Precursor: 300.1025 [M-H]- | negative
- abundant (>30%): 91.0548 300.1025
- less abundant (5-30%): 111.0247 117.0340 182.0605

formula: C20H15NO2
precursor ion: C20H14NO2-
fragments: 182.0605 C12H8NO-; 117.0340 C8H5O-; 91.0548 C7H7-
smiles: c12ccccc1oc1cc(NC(=O)Cc3ccccc3)ccc12
instrument: Orbitrap ID-X
collision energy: NCE 30%
